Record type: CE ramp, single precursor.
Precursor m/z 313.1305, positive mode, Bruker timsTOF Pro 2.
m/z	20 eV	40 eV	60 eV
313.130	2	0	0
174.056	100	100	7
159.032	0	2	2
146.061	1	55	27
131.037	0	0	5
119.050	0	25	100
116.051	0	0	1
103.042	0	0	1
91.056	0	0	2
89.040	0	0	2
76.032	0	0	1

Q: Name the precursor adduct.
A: [M+H]+
Q: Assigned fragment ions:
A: 174.056 C10H8NO2+; 146.061 C9H8NO+
Q: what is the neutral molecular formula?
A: C16H16N4O3
Q: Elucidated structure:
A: COc1ccc2[nH]c(C(=O)NCc3nnc(C4CC4)o3)cc2c1
Q: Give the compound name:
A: N-[(5-cyclopropyl-1,3,4-oxadiazol-2-yl)methyl]-5-methoxy-1H-indole-2-carboxamide
